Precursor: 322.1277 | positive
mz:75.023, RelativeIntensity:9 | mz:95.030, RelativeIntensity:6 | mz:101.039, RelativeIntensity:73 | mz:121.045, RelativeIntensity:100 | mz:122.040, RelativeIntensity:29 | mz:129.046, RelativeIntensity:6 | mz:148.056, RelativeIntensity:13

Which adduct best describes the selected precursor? [M+H]+. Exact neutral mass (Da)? 321.1199. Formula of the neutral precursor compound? C17H20FNO2S. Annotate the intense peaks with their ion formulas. 148.056 C9H7FN+, 95.030 C6H4F+, 75.023 C6H3+. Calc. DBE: 8. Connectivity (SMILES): O=S(Cc1coc(-c2ccc(F)cc2)n1)CC1CCCCC1. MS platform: Bruker timsTOF Pro 2. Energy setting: 60 eV. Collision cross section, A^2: 177.2.
